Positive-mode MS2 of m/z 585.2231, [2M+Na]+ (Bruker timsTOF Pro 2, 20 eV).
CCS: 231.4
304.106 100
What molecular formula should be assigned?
C16H15N3O2
Give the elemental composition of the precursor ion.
C32H30N6NaO4+
